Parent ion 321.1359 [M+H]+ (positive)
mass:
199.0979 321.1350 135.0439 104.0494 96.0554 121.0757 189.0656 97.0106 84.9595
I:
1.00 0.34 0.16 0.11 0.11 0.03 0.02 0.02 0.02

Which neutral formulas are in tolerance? C7H19ClF2N8O2 (-0.4 ppm), C17H21ClN2O2 (-1.7 ppm), C14H24O6S (-2.3 ppm), C10H18ClFN8O (+3.2 ppm), C12H24ClF3N2S (-4.6 ppm); 25 CHNOPSFCl formulas within 5 ppm. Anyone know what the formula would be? C17H21ClN2O2. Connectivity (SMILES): c1c(CNCc2ccccn2)cc(OCC)c(OCC)c1Cl. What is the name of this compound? N-(3-chloro-4,5-diethoxybenzyl)-N-(2-pyridinylmethyl)amine. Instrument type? Orbitrap ID-X. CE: NCE 45%.
